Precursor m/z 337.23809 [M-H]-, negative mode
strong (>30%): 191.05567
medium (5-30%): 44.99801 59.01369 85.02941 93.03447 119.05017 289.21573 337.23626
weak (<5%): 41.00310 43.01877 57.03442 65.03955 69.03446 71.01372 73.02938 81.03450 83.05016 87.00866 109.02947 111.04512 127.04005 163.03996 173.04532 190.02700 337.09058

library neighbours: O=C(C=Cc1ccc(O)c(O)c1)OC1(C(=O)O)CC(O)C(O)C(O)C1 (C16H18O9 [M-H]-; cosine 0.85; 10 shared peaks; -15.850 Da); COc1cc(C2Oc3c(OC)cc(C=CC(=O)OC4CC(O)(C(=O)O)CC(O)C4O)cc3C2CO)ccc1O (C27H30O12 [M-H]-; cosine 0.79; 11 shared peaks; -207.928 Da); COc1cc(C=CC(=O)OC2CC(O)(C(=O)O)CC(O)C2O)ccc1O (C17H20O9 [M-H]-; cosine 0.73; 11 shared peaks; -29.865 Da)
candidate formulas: C20H34O4 (-1.0 ppm), C15H35ClN4O2 (+1.5 ppm), C13H31FN6O3 (+3.5 ppm), C11H28F2N10 (-3.8 ppm); 10 CHNOPSFCl formulas within 5 ppm
formula: C20H34O4
class: Prenol lipids / Diterpenoids
np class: Terpenoids / Diterpenoids / Colensane and Clerodane diterpenoids
smiles: CC(CCC1(C)C(C)CCC2(CO)C(CO)=CCCC21)CC(=O)O
reported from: Olearia teretifolia
instrument: Orbitrap ID-X, MSn scans merged into one pseudo-MS2
collision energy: merged NCE 20/40/45/60
